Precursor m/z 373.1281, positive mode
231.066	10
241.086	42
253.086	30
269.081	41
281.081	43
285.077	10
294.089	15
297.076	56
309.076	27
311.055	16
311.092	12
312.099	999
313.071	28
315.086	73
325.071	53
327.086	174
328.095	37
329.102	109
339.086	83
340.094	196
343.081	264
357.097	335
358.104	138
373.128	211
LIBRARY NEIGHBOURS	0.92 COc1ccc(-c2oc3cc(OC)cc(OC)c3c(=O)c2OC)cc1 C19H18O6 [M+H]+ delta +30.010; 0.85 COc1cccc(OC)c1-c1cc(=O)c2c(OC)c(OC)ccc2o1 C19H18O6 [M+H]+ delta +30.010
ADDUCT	[M+H]+
FORMULA	C20H20O7
FRAGMENTS	358.104 C19H18O7+, 357.097 C19H17O7+, 343.081 C18H15O7+, 340.094 C19H16O6+, 339.086 C19H15O6+, 329.102 C18H17O6+, 327.086 C18H15O6+, 312.099 C18H16O5+
NEUTRAL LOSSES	CH3 (a methyl radical) to 358.104
RDBE	11
NP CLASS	Shikimates and Phenylpropanoids > Flavonoids
SMILES	COc1cc(OC)c2c(=O)c(OC)c(-c3ccc(OC)c(OC)c3)oc2c1
NAME	Quercetin pentamethyl ether
MAIN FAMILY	Zingiberaceae
INSTRUMENT	Orbitrap ID-X
COLLISION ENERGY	45% (normalized)
